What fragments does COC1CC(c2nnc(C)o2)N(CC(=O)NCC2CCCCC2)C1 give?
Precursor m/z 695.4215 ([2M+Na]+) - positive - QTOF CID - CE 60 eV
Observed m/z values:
165.1030	3	C9H13N2O+
221.1663	6	C13H21N2O+
243.1476	2	C13H20N2NaO+
253.1912	32	C14H25N2O2+
359.2058	100	C17H28N4NaO3+
